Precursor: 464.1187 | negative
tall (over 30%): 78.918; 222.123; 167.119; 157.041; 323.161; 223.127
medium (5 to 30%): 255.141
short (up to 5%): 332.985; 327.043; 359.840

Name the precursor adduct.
[M+HCOO]-
Which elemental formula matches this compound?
C20H26BrN3O2
State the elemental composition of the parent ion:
C21H27BrN3O4-
Q: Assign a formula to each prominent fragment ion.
222.123 C11H16N3O2-; 167.119 C9H15N2O-; 78.918 Br-
Substructure-indicative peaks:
78.918 = bromide
Best-matching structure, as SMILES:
O=C(NCC1(c2cccc(Br)c2)CC1)NC1CCN(C(=O)C2CC2)CC1
MS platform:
Bruker timsTOF Pro 2
Collision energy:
40 eV
Collision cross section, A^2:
211.6
